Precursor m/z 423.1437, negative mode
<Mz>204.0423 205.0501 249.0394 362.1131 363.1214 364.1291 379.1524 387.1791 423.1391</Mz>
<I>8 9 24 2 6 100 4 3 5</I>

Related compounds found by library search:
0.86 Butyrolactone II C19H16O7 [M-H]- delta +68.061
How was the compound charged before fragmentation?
[M-H]-
Based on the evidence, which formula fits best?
C24H24O7
SMILES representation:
C1(=O)OC(Cc2ccc(O)c(CC=C(C)C)c2)(C(=O)OC)C(c2ccc(O)cc2)=C1O
Any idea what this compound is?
butyrolactone i
Instrument:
Orbitrap ID-X
CE:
15% (normalized)
